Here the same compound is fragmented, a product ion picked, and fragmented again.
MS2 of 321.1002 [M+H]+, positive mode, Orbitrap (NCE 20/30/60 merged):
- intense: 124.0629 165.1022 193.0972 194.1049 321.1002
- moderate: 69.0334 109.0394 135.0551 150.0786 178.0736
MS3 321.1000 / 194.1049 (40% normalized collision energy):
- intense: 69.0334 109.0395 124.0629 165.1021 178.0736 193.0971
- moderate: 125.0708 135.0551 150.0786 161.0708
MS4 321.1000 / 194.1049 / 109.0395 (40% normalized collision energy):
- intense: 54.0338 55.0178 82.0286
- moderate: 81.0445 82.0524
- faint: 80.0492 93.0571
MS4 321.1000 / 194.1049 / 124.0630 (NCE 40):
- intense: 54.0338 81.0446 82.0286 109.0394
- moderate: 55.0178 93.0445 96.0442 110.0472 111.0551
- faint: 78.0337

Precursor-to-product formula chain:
C16H18ClN2O3+, minus C6H4ClO gives C10H14N2O2+, minus C5H9O gives C5H5N2O+
C16H18ClN2O3+, minus C6H4ClO gives C10H14N2O2+, minus C4H6O gives C6H8N2O+
- Assigned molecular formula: C16H17ClN2O3
- Structure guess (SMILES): COc1ccc(NC(=O)C(C)(C)Oc2ccc(Cl)cc2)cn1
